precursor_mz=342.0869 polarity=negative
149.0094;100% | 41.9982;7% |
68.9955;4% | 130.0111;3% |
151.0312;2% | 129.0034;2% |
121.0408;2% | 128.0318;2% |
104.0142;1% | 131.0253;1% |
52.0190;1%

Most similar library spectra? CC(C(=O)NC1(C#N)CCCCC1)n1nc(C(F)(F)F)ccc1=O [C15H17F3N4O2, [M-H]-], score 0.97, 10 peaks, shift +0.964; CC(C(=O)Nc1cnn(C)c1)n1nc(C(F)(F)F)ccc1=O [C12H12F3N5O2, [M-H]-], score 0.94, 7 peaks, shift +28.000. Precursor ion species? [M-H]-. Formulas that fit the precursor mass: C14H24Cl2FNOS (+0.6 ppm), C15H13F4N3O2 (-0.6 ppm), C10H11F2N9O3 (-3.3 ppm); 42 CHNOPSFCl formulas within 5 ppm. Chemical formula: C15H13F4N3O2. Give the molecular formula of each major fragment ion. 130.0111 C5H2F2NO-; 68.9955 CF3-; 41.9982 CNO-. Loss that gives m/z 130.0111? C10H10F2N2O. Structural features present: amide, benzene ring, trifluoromethyl, aryl fluoride. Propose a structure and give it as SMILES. Cc1ccc(F)cc1NC(=O)C(C)n1nc(C(F)(F)F)ccc1=O. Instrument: Orbitrap ID-X. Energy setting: NCE 60.
